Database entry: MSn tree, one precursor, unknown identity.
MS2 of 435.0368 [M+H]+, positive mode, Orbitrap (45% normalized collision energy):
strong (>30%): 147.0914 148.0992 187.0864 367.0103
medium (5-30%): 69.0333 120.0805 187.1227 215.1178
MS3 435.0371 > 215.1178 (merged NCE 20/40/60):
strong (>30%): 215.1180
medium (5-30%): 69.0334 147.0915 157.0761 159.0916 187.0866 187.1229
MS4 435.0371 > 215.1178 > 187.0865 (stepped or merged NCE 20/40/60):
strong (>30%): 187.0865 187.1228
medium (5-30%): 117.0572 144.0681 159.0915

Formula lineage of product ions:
C19H20BrN2O3S+ -(C6H5BrO2S)-> C13H15N2O+ -(C2H4)-> C11H11N2O+
Q: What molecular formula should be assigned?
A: C19H19BrN2O3S
Q: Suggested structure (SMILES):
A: O=C(C1CC1)N1CCCc2ccc(NS(=O)(=O)c3ccc(Br)cc3)cc21
